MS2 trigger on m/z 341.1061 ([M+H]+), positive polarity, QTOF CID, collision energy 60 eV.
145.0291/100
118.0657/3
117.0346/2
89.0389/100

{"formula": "C19H17ClN2O2", "precursor_ion": "C19H18ClN2O2+", "groups": "amide; aniline nitrogen; benzene ring; piperazine; furan; aryl chloride", "smiles": "O=C(c1cc2ccccc2o1)N1CCN(c2ccccc2Cl)CC1"}
